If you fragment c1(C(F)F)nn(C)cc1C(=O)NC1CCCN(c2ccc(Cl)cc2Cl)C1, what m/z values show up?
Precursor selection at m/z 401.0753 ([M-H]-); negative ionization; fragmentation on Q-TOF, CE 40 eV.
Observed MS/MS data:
MZ <- c(131.042, 91.031, 111.036, 401.071)
RelativeIntensity <- c(100, 80, 21, 3)
annotation <- c("C5H5F2N2-", NA, "C5H4FN2-", NA)
CCS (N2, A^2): 195.2
